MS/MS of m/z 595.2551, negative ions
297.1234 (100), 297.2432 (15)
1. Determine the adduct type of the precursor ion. [2M-H]-
2. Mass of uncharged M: 298.1317
3. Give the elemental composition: C17H18N2O3
4. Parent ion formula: C34H35N4O6-
5. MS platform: Bruker timsTOF Pro 2
6. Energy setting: 20 eV
7. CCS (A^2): 233.9
